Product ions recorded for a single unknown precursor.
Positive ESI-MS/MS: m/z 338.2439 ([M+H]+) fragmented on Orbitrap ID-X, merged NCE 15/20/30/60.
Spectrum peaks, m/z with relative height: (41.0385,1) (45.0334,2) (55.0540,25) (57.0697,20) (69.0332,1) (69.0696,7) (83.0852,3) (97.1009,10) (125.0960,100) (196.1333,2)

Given [M+H]+, one obtains M = 338.2439 - 1.0073 = 337.2366 Da.
8 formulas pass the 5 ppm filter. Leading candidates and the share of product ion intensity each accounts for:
C18H31N3O3 +0.2 ppm, 100%
C11H31N9OS -1.8 ppm, 100%
C12H32N7O2P +3.3 ppm, 99%
C11H28FN9O2 +4.8 ppm, 99%
Rather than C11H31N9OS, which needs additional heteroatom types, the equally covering C18H31N3O3 is selected (+0.2 ppm, RDBE 5).
Main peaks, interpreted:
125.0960 C8H13O+, loss of C10H19N3O2
97.1009 C7H13+, loss of C11H19N3O3
69.0696 C5H9+, loss of C13H23N3O3
57.0697 C4H9+, loss of C14H23N3O3; butyl cation
55.0540 C4H7+, loss of C14H25N3O3
Result: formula C18H31N3O3, SMILES CC(C)COC(C)c1noc(CN(C)C(=O)C2C(C)(C)C2(C)C)n1
